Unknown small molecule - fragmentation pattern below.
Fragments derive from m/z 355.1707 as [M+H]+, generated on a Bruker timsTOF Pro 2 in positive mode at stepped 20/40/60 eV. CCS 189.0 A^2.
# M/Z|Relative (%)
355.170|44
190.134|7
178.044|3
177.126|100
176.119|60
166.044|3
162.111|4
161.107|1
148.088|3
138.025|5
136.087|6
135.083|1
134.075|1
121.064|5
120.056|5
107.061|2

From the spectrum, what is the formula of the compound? C18H22N6S. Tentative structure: Cn1cc(-c2csc(CNc3ccc(N4CCCCC4)cn3)n2)cn1.
